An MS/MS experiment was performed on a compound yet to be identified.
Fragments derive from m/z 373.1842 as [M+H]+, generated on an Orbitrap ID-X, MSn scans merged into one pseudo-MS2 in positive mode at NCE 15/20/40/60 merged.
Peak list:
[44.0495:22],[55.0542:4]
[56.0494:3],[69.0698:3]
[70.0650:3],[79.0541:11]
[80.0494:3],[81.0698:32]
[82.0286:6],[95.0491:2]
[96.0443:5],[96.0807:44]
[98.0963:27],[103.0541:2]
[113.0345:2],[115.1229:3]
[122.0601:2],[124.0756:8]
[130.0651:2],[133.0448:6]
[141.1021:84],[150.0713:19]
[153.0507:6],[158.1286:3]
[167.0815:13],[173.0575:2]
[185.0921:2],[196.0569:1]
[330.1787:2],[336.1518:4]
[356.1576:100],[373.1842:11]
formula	C17H23F3N4O2
smiles	NC(=O)NCC1CCCN(C(=O)NCCc2ccccc2C(F)(F)F)C1
